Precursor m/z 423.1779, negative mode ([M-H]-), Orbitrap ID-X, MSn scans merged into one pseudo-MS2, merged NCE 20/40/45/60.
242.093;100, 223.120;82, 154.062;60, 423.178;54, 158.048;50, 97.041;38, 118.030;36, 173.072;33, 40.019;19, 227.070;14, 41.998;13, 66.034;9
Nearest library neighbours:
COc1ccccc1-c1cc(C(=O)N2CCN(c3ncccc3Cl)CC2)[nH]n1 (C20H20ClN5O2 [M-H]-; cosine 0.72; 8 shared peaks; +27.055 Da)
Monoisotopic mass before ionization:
424.1859
Which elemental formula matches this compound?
C21H24N6O4
Elemental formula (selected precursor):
C21H23N6O4-
Note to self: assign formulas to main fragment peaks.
242.093 C13H12N3O2-; 223.120 C10H15N4O2-; 158.048 C9H6N2O-; 154.062 C6H8N3O2-; 97.041 C4H5N2O-
What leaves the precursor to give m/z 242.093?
C8H11N3O2
Which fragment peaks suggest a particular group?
41.998 = cyanate
Structure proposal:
c1(C(=O)N2CCN(c3cc(=O)n(C)c(=O)n3C)CC2)cc(-c2ccccc2OC)n[nH]1
